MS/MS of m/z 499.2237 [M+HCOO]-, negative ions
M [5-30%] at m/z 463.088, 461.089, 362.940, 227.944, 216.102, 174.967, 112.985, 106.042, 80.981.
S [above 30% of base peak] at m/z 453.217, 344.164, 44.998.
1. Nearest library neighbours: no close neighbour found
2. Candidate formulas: C29H30N2O3 (-0.3 ppm), C24H31ClN6O (+1.6 ppm), C22H30N8OS (-1.8 ppm); 74 CHNOPSFCl formulas within 5 ppm
3. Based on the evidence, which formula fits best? C29H30N2O3
4. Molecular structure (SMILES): n1oc(C)c(COc2ccc(CC(=O)NC(c3ccccc3)c3ccc(C)cc3C)cc2)c1C
5. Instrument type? Orbitrap ID-X, MSn scans merged into one pseudo-MS2
6. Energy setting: NCE 15/20/40/60 merged
